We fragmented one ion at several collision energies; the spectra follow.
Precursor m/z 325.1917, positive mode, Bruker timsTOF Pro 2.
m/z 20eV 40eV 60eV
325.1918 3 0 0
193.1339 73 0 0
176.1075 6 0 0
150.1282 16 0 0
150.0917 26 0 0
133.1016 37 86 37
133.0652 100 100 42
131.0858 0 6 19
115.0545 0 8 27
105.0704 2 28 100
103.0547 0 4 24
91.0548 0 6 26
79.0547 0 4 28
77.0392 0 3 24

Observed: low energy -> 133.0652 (C9H9O+) base peak; high energy -> 105.0704 (C8H9+) base peak.
In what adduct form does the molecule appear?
[M+H]+
Identify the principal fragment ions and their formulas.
193.1339 C11H17N2O+; 150.1282 C10H16N+; 150.0917 C9H12NO+; 133.1016 C10H13+; 133.0652 C9H9O+; 131.0858 C10H11+; 115.0545 C9H7+; 105.0704 C8H9+
Which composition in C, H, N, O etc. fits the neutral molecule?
C20H24N2O2
Translate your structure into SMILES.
Cc1cc(C)cc(CCNC(=O)NC2c3ccccc3CC2O)c1
Compound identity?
1-[2-(3,5-dimethylphenyl)ethyl]-3-[(1R,2S)-2-hydroxy-2,3-dihydro-1H-inden-1-yl]urea
